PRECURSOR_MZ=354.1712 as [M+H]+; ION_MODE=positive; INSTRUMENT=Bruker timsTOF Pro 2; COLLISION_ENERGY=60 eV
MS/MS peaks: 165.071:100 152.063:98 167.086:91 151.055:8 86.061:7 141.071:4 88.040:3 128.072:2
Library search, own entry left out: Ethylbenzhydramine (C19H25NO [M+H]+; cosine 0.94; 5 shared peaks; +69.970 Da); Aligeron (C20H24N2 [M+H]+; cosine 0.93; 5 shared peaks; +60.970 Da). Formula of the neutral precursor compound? C21H23NO4. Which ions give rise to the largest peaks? 167.086 C13H11+; 165.071 C13H9+; 86.061 C4H8NO+. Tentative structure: O=C(O)CC1CN(C(=O)CC(c2ccccc2)c2ccccc2)CCO1.
